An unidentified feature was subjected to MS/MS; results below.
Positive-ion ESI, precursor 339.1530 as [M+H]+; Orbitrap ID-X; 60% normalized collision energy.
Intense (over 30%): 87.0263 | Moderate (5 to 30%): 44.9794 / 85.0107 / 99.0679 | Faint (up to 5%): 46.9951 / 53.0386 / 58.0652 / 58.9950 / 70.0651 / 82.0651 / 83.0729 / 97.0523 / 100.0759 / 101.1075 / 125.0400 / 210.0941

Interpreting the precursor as [M+H]+ gives M = 339.1530 - 1.0073, i.e. 338.1457 Da.
Elemental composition C17H23FN2O2S (-2.1 ppm, RDBE 7), picked from 24 formulas within 5 ppm.
Proposed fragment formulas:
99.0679 C5H9NO+, loss of C12H15FNOS
87.0263 C4H7S+, loss of C13H17FN2O2
85.0107 C4H5S+, loss of C13H19FN2O2
58.9950 C2H3S+, loss of C15H21FN2O2
53.0386 C4H5+, loss of C13H19FN2O2S
44.9794 CHS+, loss of C16H23FN2O2
Substructure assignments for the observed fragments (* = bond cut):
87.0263 *C1CCSC1
85.0107 *C1CCSC1
Correct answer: O=C(COc1ccccc1F)N1CCCN(C2CCSC2)CC1 with formula C17H23FN2O2S
